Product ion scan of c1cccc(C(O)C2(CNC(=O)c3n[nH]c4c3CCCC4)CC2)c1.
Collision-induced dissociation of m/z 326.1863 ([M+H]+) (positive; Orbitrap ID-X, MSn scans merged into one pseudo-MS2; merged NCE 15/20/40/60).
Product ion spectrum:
strong (>30%): 149.0709 167.0815 308.1756
medium (5-30%): 67.0541 94.0650 95.0491 128.0620 143.0855 160.1121 166.0975 178.0975 204.1131
